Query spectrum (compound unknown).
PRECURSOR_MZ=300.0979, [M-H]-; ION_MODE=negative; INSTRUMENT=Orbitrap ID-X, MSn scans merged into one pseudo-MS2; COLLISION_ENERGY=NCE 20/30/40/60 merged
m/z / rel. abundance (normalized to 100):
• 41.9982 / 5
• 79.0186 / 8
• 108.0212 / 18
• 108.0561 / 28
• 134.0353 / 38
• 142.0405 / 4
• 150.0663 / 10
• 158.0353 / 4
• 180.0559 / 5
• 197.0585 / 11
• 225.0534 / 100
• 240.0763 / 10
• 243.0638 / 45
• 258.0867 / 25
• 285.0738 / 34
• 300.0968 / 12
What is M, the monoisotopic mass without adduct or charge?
301.1063
Which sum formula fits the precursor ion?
C15H14N3O4-
Top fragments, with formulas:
285.0738 C14H11N3O4-; 258.0867 C13H12N3O3-; 243.0638 C12H9N3O3-; 240.0763 C13H10N3O2-; 225.0534 C12H7N3O2-; 180.0559 C11H6N3-; 79.0186 C5H3O-; 41.9982 CNO-
m/z 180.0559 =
C11H6N3-
Which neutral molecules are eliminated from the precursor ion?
CH3 (a methyl radical) to 285.0738, C2H2O (ketene) to 258.0867
Informative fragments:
41.9982 = cyanate
What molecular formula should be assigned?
C15H15N3O4
Sum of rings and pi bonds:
10
Predicted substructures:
amide; methoxy; benzene ring; pyridine
Can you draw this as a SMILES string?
COc1ccc(Oc2ncccc2NC(C)=O)c(C(N)=O)c1
